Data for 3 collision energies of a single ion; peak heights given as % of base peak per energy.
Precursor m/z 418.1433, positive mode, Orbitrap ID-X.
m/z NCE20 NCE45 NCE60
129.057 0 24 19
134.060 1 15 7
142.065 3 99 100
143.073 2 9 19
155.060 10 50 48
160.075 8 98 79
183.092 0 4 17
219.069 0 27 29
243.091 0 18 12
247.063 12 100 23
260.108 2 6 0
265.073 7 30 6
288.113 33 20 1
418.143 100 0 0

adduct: [M+H]+
formula: C23H20ClN5O
smiles: Cc1nn(Cc2cccc(C(=O)NN=Cc3cccc4cccnc34)c2)c(C)c1Cl
